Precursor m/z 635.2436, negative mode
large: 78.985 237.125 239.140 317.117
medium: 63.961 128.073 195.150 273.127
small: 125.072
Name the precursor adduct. [2M-H]-. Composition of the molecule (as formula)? C13H22N2O5S. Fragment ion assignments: 317.117 C13H21N2O5S-; 273.127 C12H21N2O3S-; 239.140 C12H19N2O3-; 237.125 C12H17N2O3-; 195.150 C11H19N2O-; 128.073 C6H10NO2-; 78.985 CH3O2S-; 63.961 O2S-. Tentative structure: CS(=O)(=O)N1CCCCC1C(=O)N1CCCC(C(=O)O)C1. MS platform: Bruker timsTOF Pro 2. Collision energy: 60 eV. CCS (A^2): 240.5.
